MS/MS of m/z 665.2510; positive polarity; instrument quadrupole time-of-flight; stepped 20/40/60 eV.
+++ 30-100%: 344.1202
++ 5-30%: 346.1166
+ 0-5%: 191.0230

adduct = [2M+Na]+
formula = C16H20FN3OS
fragments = 344.1202 C16H20FN3NaOS+
